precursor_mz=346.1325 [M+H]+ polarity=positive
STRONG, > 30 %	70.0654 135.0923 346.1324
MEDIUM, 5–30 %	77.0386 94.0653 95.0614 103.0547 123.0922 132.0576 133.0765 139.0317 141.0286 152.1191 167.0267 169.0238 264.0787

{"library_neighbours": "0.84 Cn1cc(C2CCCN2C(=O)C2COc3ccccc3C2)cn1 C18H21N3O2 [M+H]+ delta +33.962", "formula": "C18H20ClN3O2", "diagnostic_ions": "77.0386 = phenyl, 70.0654 = pyrrolinium (proline/pyrrolidine immonium)", "smiles": "Cn1cc(C2CCCN2C(=O)C2COc3ccc(Cl)cc3C2)cn1", "instrument": "Bruker timsTOF Pro 2", "collision_energy": "stepped 20/40/60 eV", "ccs": "169.4"}
